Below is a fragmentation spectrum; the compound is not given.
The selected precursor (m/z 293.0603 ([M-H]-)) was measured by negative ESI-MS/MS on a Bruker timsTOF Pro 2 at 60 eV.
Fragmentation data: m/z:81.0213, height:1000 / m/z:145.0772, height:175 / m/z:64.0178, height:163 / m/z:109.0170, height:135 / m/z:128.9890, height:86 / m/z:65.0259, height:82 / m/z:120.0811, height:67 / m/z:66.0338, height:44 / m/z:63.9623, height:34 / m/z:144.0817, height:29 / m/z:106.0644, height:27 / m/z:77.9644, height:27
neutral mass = 294.0674
fragments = 128.9890 C4H3NO2S-, 109.0170 C5H3NO2-, 64.0178 C4H2N-
formula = C13H14N2O4S
rdbe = 8
groups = carboxylic acid, aniline nitrogen, sulfonamide, benzene ring
smiles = C(=O)(O)c1cc(S(=O)(=O)Nc2cc(C)ccc2C)c[nH]1
name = 4-[(2,5-dimethylphenyl)sulfamoyl]-1H-pyrrole-2-carboxylic acid
